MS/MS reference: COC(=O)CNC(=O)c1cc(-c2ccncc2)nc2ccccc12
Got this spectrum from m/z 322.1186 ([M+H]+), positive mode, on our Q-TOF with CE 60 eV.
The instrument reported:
  (152.0628 0.03)
  (178.0658 0.04)
  (179.0729 0.10)
  (205.0767 0.69) C14H9N2+
  (206.0843 1.00) C14H10N2+
  (232.0869 0.03) C15H10N3+
  (262.0976 0.04) C16H12N3O+
